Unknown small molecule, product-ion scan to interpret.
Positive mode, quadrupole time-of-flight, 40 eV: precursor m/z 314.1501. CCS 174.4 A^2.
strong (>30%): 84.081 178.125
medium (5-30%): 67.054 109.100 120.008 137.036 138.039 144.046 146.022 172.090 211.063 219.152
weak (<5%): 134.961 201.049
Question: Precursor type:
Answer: [M+H]+
Question: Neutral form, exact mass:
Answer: 313.1426
Question: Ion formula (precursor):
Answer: C17H20N3O3+
Question: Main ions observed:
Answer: 178.125 C11H16NO+; 144.046 C9H6NO+; 137.036 C6H5N2O2+; 120.008 C6H2NO2+; 84.081 C5H10N+; 67.054 C5H7+
Question: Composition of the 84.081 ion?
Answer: C5H10N+
Question: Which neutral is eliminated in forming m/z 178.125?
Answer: C6H4N2O2
Question: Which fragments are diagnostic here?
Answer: 84.081 = tetrahydropyridinium (piperidine type)
Question: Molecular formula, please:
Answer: C17H19N3O3
Question: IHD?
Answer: 10
Question: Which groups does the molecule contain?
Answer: amide; benzene ring; piperidine
Question: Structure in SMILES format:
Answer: C1(Oc2ccccc2)CCN(C(=O)c2cc(C(N)=O)c[nH]2)CC1
Question: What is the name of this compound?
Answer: 5-(4-phenoxypiperidine-1-carbonyl)-1H-pyrrole-3-carboxamide
